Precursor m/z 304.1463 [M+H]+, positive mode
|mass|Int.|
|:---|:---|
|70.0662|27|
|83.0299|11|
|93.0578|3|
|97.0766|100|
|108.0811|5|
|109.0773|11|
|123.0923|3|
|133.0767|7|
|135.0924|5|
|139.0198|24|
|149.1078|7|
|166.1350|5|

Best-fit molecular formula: C16H18FN3O2
Precursor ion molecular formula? C16H19FN3O2+
Proposed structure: Cc1c(C2CCCN2C(=O)c2c(O)cccc2F)cnn1C
Instrument: Bruker timsTOF Pro 2
CE: 60 eV
CCS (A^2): 172.3
